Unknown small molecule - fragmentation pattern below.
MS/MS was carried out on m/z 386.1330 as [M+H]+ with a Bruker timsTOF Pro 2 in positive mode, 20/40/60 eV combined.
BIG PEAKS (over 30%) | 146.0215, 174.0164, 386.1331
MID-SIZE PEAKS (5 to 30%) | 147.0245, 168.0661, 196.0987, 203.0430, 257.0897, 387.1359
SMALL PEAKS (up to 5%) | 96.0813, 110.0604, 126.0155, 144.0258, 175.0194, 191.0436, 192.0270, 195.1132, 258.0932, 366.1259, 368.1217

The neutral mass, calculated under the [M+H]+ assumption, is 386.1330 - 1.0073 = 385.1257 Da.
Formula: C17H18F3N3O4, +2.0 ppm, RDBE 9 (one of 117 candidates at 10 ppm).
Fragments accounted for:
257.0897 C12H12F3N2O+, loss of C5H7NO3
203.0430 C8H6F3N2O+, loss of C9H13NO3
174.0164 C7H3F3NO+, loss of C10H16N2O3
146.0215 C6H3F3N+, loss of C11H16N2O4
126.0155 C6H2F2N+, loss of C11H17FN2O4
Which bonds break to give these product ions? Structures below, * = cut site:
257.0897 *C1CCN(C(=O)c2ncccc2C(F)(F)F)CC1
174.0164 *C(=O)c1ncccc1C(F)(F)F
146.0215 *c1ncccc1C(F)(F)F
Which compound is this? 5-oxo-1-{1-[3-(trifluoromethyl)pyridine-2-carbonyl]piperidin-4-yl}pyrrolidine-3-carboxylic acid, C17H18F3N3O4, SMILES O=C(O)C1CC(=O)N(C2CCN(C(=O)c3ncccc3C(F)(F)F)CC2)C1.
